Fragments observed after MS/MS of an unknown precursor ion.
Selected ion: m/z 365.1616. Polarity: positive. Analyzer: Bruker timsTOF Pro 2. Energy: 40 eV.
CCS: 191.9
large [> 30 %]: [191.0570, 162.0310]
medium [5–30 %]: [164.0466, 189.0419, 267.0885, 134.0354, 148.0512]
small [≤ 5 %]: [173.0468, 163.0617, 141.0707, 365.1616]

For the [M+H]+ case the neutral comes to 365.1616 - 1.0073 = 364.1543 Da.
Mass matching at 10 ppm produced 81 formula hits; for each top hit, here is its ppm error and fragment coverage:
C13H20N10OS +0.3 ppm, 100%
C17H21FN4O4 -1.0 ppm, 100%
C20H20N4O3 +2.2 ppm, 100%
C18H25N2O4P -2.4 ppm, 100%
C19H25ClN2O3 -2.9 ppm, 100%
Parsimony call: C20H20N4O3 (+2.2 ppm, RDBE 13) beats C13H20N10OS, which covers the fragments equally but needs more heteroatom kinds.
Annotated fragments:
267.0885 C14H11N4O2+, loss of C6H10O
191.0570 C8H7N4O2+, loss of C12H14O
189.0419 C8H5N4O2+, loss of C12H16O
164.0466 C7H6N3O2+, loss of C13H15NO
162.0310 C7H4N3O2+, loss of C13H17NO
134.0354 C6H4N3O+, loss of C14H17NO2
Record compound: 6-{1-phenyl-7-oxa-2-azaspiro[3.5]nonane-2-carbonyl}-1H,2H,3H-imidazo[4,5-b]pyridin-2-one [C20H20N4O3] O=C(c1cnc2[nH]c(=O)[nH]c2c1)N1CC2(CCOCC2)C1c1ccccc1
